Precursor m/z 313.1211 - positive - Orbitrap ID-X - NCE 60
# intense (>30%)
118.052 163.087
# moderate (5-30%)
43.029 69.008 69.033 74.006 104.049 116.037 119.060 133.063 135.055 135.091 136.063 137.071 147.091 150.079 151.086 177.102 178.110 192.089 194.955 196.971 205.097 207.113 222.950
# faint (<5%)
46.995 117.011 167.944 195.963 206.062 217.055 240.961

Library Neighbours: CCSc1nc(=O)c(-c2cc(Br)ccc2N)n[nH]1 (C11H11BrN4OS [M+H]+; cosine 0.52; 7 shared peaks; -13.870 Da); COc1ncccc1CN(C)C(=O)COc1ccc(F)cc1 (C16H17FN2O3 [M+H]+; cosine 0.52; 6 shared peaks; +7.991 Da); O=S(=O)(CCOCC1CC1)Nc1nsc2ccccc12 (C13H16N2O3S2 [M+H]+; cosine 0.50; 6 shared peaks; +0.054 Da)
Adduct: [M+H]+
Neutral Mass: 312.1144
Formula: C14H20N2O4S
Rdbe: 6
Groups: lactam; methoxy; aniline nitrogen; sulfonamide; benzene ring
Smiles: COc1cc(NS(=O)(=O)C(C)C)ccc1N1CCCC1=O
